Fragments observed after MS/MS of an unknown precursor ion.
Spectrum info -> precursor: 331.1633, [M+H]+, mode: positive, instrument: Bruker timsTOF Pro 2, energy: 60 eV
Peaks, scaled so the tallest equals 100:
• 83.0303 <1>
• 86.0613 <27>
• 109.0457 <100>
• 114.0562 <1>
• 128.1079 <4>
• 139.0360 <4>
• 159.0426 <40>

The [M+H]+ assignment implies a neutral mass of 331.1633 - 1.0073 = 330.1560 Da.
Elemental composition C16H21F3N2O2 (+1.5 ppm, RDBE 6), picked from 45 formulas within 10 ppm.
Formulas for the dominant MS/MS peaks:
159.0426 C8H6F3+, loss of C8H16N2O2
139.0360 C5H6F3O+, loss of C11H16N2O
128.1079 C7H14NO+, loss of C9H8F3NO
86.0613 C4H8NO+, loss of C12H14F3NO
Substructures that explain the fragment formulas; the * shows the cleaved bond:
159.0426 *C(c1ccccc1)C(F)(F)F
128.1079 *CCCC(=O)NC(C)C
86.0613 *C(=O)NC(C)C
Match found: C16H21F3N2O2 / CC(C)NC(=O)CCCC(=O)NC(c1ccccc1)C(F)(F)F
